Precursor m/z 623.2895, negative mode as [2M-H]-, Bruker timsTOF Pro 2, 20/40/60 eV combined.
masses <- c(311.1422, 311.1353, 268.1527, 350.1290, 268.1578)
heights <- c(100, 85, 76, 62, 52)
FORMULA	C18H20N2O3
